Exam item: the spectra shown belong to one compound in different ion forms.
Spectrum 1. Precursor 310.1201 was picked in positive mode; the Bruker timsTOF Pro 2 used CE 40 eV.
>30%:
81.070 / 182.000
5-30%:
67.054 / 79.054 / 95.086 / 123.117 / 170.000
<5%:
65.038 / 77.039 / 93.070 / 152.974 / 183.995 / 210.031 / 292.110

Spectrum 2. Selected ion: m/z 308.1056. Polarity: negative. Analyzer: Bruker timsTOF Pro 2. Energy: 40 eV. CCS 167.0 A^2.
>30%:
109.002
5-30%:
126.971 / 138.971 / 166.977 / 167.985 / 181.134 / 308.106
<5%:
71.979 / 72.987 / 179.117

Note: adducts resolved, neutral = 309.1128 from 310.1201 as [M+H]+; 309.1129 from 308.1056 as [M-H]-.
1. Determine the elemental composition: C12H18F3N3OS
2. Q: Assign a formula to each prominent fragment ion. from the [M+H]+ precursor, 182.000 C4H3F3N3S+; 170.000 C3H3F3N3S+; 81.070 C6H9+; 79.054 C6H7+; 67.054 C5H7+
3. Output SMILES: OC1CCCCC1CCCNc1nnc(C(F)(F)F)s1
